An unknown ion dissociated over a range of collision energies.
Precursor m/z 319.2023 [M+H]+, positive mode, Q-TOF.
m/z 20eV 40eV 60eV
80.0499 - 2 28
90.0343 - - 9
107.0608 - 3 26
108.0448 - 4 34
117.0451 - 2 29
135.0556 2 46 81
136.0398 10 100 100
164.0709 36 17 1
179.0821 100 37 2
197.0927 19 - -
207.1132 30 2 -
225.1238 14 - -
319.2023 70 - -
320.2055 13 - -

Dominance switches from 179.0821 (C9H11N2O2+) to 136.0398 (C7H6NO2+) across the collision energy range.
1. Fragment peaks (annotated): 225.1238 C11H17N2O3+, 207.1132 C11H15N2O2+, 179.0821 C9H11N2O2+, 164.0709 C9H10NO2+, 136.0398 C7H6NO2+, 135.0556 C7H7N2O+, 117.0451 C7H5N2+, 108.0448 C6H6NO+
2. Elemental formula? C18H26N2O3
3. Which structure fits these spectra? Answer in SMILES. CCOc1nc(C)ccc1C(=O)N1CCOCC12CCCCC2
